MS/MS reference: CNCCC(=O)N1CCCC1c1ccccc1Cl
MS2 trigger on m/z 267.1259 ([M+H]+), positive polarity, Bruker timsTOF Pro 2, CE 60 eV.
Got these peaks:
mz,intensity,formula
77.039,3,C6H5+
89.039,8,C7H5+
99.001,5,
103.056,6,C8H7+
115.055,61,C9H7+
125.016,87,C7H6Cl+
127.056,22,C10H7+
128.063,60,C10H8+
129.071,100,C10H9+
130.078,75,C10H10+
150.024,3,C9H7Cl+
165.047,6,C10H10Cl+
Collision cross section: 162.0
